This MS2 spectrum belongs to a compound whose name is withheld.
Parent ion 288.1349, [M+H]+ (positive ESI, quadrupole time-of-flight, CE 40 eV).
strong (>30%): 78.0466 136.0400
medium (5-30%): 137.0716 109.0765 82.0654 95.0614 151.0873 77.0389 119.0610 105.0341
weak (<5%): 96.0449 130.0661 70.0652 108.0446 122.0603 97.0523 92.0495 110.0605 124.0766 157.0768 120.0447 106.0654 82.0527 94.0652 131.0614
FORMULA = C15H17N3O3
GROUPS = tertiary amine; nitro; benzene ring
SMILES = Cc1cc(CN(Cc2ccccc2[N+](=O)[O-])C2CC2)no1
NAME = N-[(5-methyl-1,2-oxazol-3-yl)methyl]-N-[(2-nitrophenyl)methyl]cyclopropanamine
